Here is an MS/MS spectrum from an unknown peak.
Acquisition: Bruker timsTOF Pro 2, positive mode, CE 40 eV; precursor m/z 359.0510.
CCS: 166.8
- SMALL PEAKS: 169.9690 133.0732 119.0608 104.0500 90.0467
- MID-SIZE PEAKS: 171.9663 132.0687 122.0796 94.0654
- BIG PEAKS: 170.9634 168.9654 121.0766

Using [M+H]+, the arithmetic 359.0510 - 1.0073 gives 358.0437 Da for M.
The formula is C16H15BrN4O (+2.2 ppm, RDBE 11).
Product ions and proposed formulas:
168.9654 C7H6Br+, loss of C9H10N4O
132.0687 C8H8N2+, loss of C8H8BrN2O
121.0766 C7H9N2+, loss of C9H7BrN2O
94.0654 C6H8N+, loss of C10H8BrN3O
90.0467 C7H6+, loss of C9H10BrN4O
Likely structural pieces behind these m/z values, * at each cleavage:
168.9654 *Cc1ccccc1Br
121.0766 *C1CCc2cn[nH]c2C1
90.0467 *Cc1ccccc1*
Correct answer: c1(Br)ccccc1Cc1noc(C2CCc3cn[nH]c3C2)n1 with formula C16H15BrN4O
